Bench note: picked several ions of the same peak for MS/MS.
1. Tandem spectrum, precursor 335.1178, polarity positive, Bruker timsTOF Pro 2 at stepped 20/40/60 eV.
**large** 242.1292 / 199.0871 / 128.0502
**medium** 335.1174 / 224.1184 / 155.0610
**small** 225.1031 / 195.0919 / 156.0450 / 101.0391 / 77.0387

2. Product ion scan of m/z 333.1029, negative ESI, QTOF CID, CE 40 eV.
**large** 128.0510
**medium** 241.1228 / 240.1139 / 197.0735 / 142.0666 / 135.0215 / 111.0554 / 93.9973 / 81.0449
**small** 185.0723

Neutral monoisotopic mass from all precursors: 334.1105 from 335.1178 as [M+H]+, 334.1102 from 333.1029 as [M-H]-.
Provide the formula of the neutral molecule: C15H18N4O3S. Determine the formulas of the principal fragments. from the [M-H]- precursor, 241.1228 C14H15N3O-, 240.1139 C14H14N3O-, 197.0735 C12H9N2O-, 128.0510 C9H6N-, 93.9973 CH4NO2S-. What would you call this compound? 4-(isoquinoline-1-carbonyl)-N-methylpiperazine-1-sulfonamide. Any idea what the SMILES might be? CNS(=O)(=O)N1CCN(C(=O)c2nccc3ccccc23)CC1.
